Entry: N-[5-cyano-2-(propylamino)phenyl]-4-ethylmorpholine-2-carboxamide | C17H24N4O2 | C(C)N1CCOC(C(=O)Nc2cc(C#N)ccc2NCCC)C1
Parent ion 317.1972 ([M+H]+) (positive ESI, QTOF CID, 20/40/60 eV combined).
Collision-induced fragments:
strong (>30%): 317.1976 [C17H25N4O2+] 299.1874 [C17H23N4O+] 114.0916 [C6H12NO+] 84.0809 [C5H10N+]
medium (5-30%): 100.0757 [C5H10NO+] 86.0966 [C5H12N+]
weak (<5%): 144.0561 [C8H6N3+] 86.0600 [C4H8NO+] 72.0811 [C4H10N+]
Collision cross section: 191.1
